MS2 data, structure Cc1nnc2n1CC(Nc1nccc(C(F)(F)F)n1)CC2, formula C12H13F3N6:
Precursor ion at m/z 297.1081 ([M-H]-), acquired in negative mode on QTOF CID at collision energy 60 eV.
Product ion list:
	186.0287 (6) "C7H3F3N3-"
	180.0382 (3) "C8H4F2N3-"
	162.0286 (50) "C5H3F3N3-"
	161.0342 (15) "C6H4F3N2-"
	160.0312 (8)
	160.0129 (7) "C5HF3N3-"
	108.0562 (4) "C5H6N3-"
	96.0567 (17) "C4H6N3-"
	95.0489 (13) "C4H5N3-"
	92.0254 (100) "C4H2N3-"
	68.9956 (15) "CF3-"
	65.0141 (5) "C3HN2-"
CCS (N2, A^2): 164.5
